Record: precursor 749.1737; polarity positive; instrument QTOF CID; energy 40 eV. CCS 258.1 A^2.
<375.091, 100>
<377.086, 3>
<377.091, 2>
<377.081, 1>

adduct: [2M+H]+
formula: C20H14N4O2S
